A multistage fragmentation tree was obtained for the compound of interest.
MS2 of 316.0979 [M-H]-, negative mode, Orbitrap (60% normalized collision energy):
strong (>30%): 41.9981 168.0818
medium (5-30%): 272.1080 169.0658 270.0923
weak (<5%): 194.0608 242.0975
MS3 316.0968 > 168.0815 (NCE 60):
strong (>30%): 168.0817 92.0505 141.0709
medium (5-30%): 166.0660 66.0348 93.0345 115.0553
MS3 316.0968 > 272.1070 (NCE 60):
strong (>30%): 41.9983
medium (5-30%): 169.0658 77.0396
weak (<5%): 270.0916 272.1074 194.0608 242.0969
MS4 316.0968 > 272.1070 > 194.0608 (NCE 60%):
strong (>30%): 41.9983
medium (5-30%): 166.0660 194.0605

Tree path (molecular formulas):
C20H14NO3- -(C8H4O3)-> C12H10N-
C20H14NO3- -(CO2)-> C19H14NO- -(C6H6)-> C13H8NO-
formula	C20H15NO3
class	Benzene and substituted derivatives / Anilides
name	Kartogenin
smiles	O=C(O)c1ccccc1C(=O)Nc1ccc(-c2ccccc2)cc1
